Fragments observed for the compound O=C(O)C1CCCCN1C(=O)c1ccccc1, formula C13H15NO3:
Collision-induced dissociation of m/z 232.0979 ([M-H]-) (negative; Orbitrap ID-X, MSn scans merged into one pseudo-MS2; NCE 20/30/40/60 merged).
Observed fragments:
{"masses": [184.0764, 110.0609, 232.0973, 186.0919, 41.9983, 188.1076, 108.0453, 182.0607, 141.0707], "heights": [1.00, 0.16, 0.14, 0.10, 0.10, 0.06, 0.05, 0.03, 0.03], "annotation": ["C12H10NO-", "C6H8NO-", "C13H14NO3-", "C12H12NO-", "CNO-", "C12H14NO-", "C6H6NO-", "C12H8NO-", ""]}
